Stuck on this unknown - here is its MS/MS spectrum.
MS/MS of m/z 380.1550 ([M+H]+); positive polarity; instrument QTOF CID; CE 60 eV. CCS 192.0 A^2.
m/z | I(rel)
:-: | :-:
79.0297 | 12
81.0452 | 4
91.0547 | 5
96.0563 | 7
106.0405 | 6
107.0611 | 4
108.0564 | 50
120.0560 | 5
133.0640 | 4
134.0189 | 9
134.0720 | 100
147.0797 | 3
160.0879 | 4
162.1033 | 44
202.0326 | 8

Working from [M+H]+: M = 380.1550 - 1.0073 = 379.1477 Da.
Taking C20H21N5OS from the 94 candidates at 10 ppm (+2.7 ppm error, RDBE 13).
Formulas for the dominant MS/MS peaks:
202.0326 C11H8NOS+, loss of C9H14N4
162.1033 C9H12N3+, loss of C11H10N2OS
134.0720 C7H8N3+, loss of C13H14N2OS
120.0560 C6H6N3+, loss of C14H16N2OS
108.0564 C5H6N3+, loss of C15H16N2OS
106.0405 C5H4N3+, loss of C15H18N2OS
96.0563 C4H6N3+, loss of C16H16N2OS
91.0547 C7H7+, loss of C13H15N5OS; benzyl/tropylium
79.0297 C4H3N2+, loss of C16H19N3OS
Fragment-to-structure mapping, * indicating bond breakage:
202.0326 *C(=O)c1csc(Cc2ccccc2)n1
162.1033 *C1CCCN(c2ncccn2)C1
96.0563 *N(*)c1ncccn1
91.0547 *Cc1ccccc1
The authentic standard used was 2-benzyl-N-[1-(pyrimidin-2-yl)piperidin-3-yl]-1,3-thiazole-4-carboxamide, C20H21N5OS, SMILES O=C(NC1CCCN(c2ncccn2)C1)c1csc(Cc2ccccc2)n1.
